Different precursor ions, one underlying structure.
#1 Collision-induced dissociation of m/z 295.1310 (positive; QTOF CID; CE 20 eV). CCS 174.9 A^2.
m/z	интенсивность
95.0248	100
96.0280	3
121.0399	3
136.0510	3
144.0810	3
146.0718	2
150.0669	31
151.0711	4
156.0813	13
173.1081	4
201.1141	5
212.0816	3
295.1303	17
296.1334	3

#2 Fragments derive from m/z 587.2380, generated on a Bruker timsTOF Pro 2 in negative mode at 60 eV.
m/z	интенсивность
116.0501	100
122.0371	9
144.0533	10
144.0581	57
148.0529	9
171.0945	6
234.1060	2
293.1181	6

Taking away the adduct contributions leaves 294.1237 from 295.1310 as [M+H]+; 294.1226 from 587.2380 as [2M-H]-.
Formula	C15H14N6O
Fragments	from the [M+H]+ precursor, 212.0816 C12H10N3O+, 201.1141 C11H13N4+, 150.0669 C7H8N3O+, 95.0248 C4H3N2O+
Name	4-phenyl-1-[1-(1H-pyrazole-3-carbonyl)azetidin-3-yl]-1H-1,2,3-triazole
Smiles	O=C(c1cc[nH]n1)N1CC(n2cc(-c3ccccc3)nn2)C1
